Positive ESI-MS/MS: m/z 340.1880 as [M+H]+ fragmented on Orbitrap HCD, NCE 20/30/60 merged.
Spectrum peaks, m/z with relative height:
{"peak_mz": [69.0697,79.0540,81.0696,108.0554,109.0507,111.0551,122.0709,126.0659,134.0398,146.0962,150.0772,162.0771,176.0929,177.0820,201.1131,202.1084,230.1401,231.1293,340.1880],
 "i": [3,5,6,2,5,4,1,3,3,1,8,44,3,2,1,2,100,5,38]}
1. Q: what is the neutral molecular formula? C17H21N7O
2. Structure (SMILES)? c1c(C)nc2ncnn2c1N1CCC(COc2cc(C)ncn2)CC1
